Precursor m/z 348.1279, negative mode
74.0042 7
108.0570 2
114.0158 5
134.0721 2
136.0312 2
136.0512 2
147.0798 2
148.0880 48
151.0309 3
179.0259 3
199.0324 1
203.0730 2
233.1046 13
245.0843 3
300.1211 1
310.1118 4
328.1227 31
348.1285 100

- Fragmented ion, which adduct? [M-H]-
- Neutral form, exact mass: 349.1350
- Assigned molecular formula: C16H17F2N5O2
- Proposed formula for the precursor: C16H16F2N5O2-
- Sum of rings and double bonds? 10
- Any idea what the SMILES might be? O=C(NCC1CCC(c2nc(C3CC3)n[nH]2)O1)c1ncc(F)cc1F
- Instrument: Bruker timsTOF Pro 2
- Energy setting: stepped 20/40/60 eV
- CCS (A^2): 175.9
